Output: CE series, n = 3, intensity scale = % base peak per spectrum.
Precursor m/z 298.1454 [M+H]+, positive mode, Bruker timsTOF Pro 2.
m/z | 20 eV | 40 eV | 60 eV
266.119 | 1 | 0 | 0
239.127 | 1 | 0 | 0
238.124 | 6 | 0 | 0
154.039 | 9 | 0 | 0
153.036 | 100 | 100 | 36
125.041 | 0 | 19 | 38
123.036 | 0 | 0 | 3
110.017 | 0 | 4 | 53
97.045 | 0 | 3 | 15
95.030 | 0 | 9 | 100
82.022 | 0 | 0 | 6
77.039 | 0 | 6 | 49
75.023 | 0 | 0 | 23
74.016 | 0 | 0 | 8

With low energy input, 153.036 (C8H6FO2+) is the prominent product ion; with high energy input, 95.030 (C6H4F+) is.
FRAGMENTS: 153.036 C8H6FO2+; 125.041 C7H6FO+; 110.017 C6H3FO+; 97.045 C6H6F+; 95.030 C6H4F+; 77.039 C6H5+; 75.023 C6H3+
FORMULA: C15H20FNO4
SMILES: COC(=O)C(CC(C)C)NC(=O)c1ccc(OC)c(F)c1
